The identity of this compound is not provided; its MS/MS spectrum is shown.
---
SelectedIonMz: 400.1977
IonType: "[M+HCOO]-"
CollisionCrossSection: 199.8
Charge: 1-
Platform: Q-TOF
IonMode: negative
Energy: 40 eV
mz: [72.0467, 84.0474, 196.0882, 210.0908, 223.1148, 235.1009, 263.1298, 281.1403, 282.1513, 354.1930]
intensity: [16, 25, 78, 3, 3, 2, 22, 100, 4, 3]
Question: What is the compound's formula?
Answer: C19H25N5O2
Question: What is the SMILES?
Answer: CNC(=O)CC1(O)CCCN(c2nc(-c3ccncc3)nc(C)c2C)C1
